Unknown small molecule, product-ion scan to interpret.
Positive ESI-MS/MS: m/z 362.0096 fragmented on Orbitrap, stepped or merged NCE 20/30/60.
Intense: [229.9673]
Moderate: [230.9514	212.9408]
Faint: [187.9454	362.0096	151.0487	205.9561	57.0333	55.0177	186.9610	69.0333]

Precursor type [M+H]+; M(neutral) = 362.0096 - 1.0073 = 361.0023 Da.
The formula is C10H12BrN5O5 (+0.4 ppm, RDBE 7).
Candidate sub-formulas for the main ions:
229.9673 C5H5BrN5O+, loss of an anhydropentose (C5H8O4)
212.9408 C5H2BrN4O+, loss of C5H11NO4
151.0487 C5H5N5O+, loss of C5H8BrO4
Predicted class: Nucleosides, nucleotides, and analogues / Purine nucleosides
Identification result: 8-Bromoguanosine (C10H12BrN5O5) with SMILES Nc1nc(=O)c2nc(Br)n(C3OC(CO)C(O)C3O)c2[nH]1.
